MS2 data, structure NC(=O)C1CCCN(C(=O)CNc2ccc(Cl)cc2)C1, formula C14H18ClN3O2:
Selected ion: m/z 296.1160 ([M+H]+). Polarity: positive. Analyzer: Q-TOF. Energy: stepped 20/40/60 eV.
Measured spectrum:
77.0386; 8
84.0808; 24
100.0762; 7
104.0501; 9
105.0576; 12
111.0000; 10
112.0078; 7
112.0760; 24
129.1027; 84
140.0266; 100
296.1165; 29
